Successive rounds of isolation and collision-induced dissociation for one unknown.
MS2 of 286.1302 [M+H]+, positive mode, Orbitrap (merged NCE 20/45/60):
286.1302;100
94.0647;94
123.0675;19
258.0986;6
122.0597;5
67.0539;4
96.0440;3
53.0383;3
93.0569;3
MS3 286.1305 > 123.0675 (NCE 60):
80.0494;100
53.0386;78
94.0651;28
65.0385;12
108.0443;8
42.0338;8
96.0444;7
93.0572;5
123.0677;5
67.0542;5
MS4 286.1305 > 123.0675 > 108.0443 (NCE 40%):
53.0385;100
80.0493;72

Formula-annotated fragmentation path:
C14H16N5O2+ -(C9H9NO2)-> C5H7N4+
Q: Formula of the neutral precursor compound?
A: C14H15N5O2
Q: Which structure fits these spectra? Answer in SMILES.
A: O=c1c2c(cnn2CC)ncn1Cc1ccn(C)c(=O)c1
